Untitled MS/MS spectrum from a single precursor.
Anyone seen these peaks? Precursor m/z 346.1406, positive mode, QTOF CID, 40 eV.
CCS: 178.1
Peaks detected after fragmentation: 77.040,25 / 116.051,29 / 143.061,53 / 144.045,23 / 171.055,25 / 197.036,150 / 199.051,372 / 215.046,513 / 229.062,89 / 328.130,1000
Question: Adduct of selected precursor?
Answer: [M+H]+
Question: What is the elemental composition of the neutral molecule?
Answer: C17H19N3O5
Question: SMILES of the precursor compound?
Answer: N1(C(=O)c2cc(C(=O)O)nn2-c2ccccc2)CCOC(COC)C1
